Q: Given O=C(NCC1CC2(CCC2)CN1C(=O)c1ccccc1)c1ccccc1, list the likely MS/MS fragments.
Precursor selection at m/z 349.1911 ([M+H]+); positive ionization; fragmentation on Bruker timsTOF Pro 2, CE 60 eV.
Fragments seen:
m/z                  RelativeIntensity
-----------------------------------------
77.039               100
79.054               12
81.070               3
91.054               26
96.081               5
104.050              3
105.034              85
118.066              8
124.112              4
145.077              21
146.061              3
199.123              9
227.155              2
